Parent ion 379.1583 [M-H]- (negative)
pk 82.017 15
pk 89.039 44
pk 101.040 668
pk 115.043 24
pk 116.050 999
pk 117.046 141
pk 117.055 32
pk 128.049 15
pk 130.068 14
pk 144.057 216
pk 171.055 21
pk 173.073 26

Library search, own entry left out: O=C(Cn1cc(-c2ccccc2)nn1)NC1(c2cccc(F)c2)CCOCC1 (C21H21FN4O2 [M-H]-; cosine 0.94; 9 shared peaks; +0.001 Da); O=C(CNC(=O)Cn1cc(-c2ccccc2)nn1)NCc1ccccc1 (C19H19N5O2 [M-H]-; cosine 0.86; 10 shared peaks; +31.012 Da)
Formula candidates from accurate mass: C21H21FN4O2 (+1.9 ppm), C14H29N4O4PS (+2.3 ppm), C16H22ClFN8 (+4.2 ppm), C16H28O10 (-7.0 ppm); 95 CHNOPSFCl formulas within 10 ppm
Formula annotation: C21H21FN4O2
How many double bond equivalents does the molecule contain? 13
In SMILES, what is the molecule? O=C(Cn1cc(-c2ccccc2)nn1)NC1(c2ccc(F)cc2)CCOCC1
Q: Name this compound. N-[4-(4-fluorophenyl)oxan-4-yl]-2-(4-phenyl-1H-1,2,3-triazol-1-yl)acetamide
Instrument: Bruker timsTOF Pro 2
Energy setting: 60 eV
CCS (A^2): 196.4
